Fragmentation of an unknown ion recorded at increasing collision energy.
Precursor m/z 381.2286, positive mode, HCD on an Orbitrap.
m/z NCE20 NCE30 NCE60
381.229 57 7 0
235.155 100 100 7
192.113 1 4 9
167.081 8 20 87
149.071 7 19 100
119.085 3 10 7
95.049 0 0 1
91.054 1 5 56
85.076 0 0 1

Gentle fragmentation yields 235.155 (C12H19N4O+) as the main ion, while stronger fragmentation makes 149.071 (C8H9N2O+) the main ion.
adduct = [M+H]+
formula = C22H28N4O2
smiles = C1CN(C(=O)c2cc3n(n2)CCCC3)CCN1C(=O)C(CC)c1ccccc1
